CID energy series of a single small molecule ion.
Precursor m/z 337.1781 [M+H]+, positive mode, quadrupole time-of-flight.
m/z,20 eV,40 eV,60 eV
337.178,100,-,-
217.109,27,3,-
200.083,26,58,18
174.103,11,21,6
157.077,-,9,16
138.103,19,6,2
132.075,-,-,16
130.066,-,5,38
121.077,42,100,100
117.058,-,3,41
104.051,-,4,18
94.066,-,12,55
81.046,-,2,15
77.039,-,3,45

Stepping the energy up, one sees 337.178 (C18H21N6O+) lose its lead to 121.077 (C7H9N2+).
1. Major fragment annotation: 217.109 C11H13N4O+; 200.083 C11H10N3O+; 174.103 C10H12N3+; 157.077 C10H9N2+; 138.103 C7H12N3+; 121.077 C7H9N2+; 104.051 C7H6N+; 94.066 C6H8N+
2. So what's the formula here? C18H20N6O
3. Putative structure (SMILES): Cc1cn(-c2ccccc2)nc1NC(=O)NC1CCc2[nH]ncc2C1
